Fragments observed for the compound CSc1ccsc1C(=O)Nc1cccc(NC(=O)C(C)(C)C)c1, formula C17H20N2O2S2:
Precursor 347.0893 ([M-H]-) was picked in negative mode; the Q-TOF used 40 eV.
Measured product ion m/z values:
**INTENSE [over 30%]** 82.9962 [C4H3S-]; 217.0982 [C12H13N2O2-]
**MODERATE [5 to 30%]** 128.9836 [C5H5S2-]
**FAINT [up to 5%]** 80.9809 [C4HS-]
